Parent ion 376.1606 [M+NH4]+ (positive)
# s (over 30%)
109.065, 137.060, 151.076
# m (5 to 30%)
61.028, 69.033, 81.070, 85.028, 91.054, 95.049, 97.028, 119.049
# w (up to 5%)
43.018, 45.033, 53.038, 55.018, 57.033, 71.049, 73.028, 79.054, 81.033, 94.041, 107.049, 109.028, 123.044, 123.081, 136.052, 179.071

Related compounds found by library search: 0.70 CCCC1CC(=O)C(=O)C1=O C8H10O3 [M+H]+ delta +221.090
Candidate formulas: C12H18F4N4O4 (+1.0 ppm), C16H22O9 (+1.1 ppm), C10H20F6N4OS (+1.6 ppm), C13H19F5N4S (+4.8 ppm), C17H23FO5S (+4.9 ppm); 44 CHNOPSFCl formulas within 5 ppm
Q: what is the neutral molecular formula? C16H22O9
Q: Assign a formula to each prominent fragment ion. 151.076 C9H11O2+, 137.060 C8H9O2+, 119.049 C8H7O+, 109.065 C7H9O+, 95.049 C6H7O+, 91.054 C7H7+, 85.028 C4H5O2+, 69.033 C4H5O+
Diagnostic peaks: 91.054 = benzyl/tropylium
Any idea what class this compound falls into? Organic oxygen compounds > Organooxygen compounds > Carbohydrates and carbohydrate conjugates
Proposed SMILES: COc1c(CCC(=O)O)cccc1OC1OC(CO)C(O)C(O)C1O
Instrument: Orbitrap ID-X
Energy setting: 60% (normalized)
